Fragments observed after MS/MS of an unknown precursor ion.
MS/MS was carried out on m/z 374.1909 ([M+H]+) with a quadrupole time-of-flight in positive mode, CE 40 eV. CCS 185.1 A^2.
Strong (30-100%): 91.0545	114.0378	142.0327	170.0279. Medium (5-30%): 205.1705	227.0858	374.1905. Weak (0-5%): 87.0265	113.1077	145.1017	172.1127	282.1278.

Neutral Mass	373.1824
Formula	C20H27N3O2S
Groups	amide; tertiary amine; benzene ring; thiazole
Smiles	Cc1sc(=O)n(CC(=O)N2CCCN(Cc3ccccc3)CC2C)c1C
